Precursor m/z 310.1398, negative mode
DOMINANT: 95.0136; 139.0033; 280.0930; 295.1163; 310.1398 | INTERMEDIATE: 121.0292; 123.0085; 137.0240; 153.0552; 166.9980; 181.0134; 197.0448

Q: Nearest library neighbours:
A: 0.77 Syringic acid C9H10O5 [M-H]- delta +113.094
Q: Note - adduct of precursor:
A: [M-H]-
Q: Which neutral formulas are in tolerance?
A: C14H21N3O5 (-3.4 ppm), C10H17F4N7 (-3.5 ppm), C13H27FNO2PS (-4.3 ppm); 13 CHNOPSFCl formulas within 5 ppm
Q: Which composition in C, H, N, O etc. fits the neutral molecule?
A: C14H21N3O5
Q: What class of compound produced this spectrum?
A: Benzene and substituted derivatives / Benzoic acids and derivatives
Q: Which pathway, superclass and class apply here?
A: Shikimates and Phenylpropanoids > Phenolic acids (C6-C1)
Q: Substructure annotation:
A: ester; phenol; methoxy; guanidine; benzene ring
Q: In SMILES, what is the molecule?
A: COc1cc(C(=O)OCCCCN=C(N)N)cc(OC)c1O
Q: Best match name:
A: Leonurine
Q: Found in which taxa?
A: Leonurus sibiricus
Q: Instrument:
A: Orbitrap ID-X, MSn scans merged into one pseudo-MS2
Q: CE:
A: stepped or merged NCE 20/30/40/60
